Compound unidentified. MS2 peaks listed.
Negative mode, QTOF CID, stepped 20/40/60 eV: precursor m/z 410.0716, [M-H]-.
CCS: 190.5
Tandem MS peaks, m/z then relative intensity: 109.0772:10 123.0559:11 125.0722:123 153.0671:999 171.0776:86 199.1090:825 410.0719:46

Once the [M-H]- adduct is accounted for, M = 410.0716 + 1.0073 = 411.0789 Da.
Elemental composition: C17H22BrN3O4, -1.2 ppm, RDBE 8.
Consistent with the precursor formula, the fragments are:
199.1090 C9H15N2O3-, loss of C8H6BrNO
171.0776 C7H11N2O3-, loss of C10H10BrNO
153.0671 C7H9N2O2-, loss of C10H12BrNO2
125.0722 C6H9N2O-, loss of C11H12BrNO3
Portions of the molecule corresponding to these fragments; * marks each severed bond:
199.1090 *N1CCCC1C(=O)NCC(=O)OCC
171.0776 *OC(=O)CNC(=O)C1CCCN1*
It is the C17H22BrN3O4 compound drawn as CCOC(=O)CNC(=O)C1CCCN1C(=O)NCc1cccc(Br)c1.
